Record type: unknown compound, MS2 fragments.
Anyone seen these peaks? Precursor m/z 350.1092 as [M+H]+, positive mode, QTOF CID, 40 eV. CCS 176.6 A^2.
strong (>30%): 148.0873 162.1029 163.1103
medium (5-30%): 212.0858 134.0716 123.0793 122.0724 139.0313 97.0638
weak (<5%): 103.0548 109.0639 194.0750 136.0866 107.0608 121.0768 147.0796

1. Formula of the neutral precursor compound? C17H20ClN3OS
2. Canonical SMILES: CC(c1ccc(Cl)cc1)S(=O)Cc1nnc(C2CC2)n1C1CC1
3. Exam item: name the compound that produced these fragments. 3-{[1-(4-chlorophenyl)ethanesulfinyl]methyl}-4,5-dicyclopropyl-4H-1,2,4-triazole
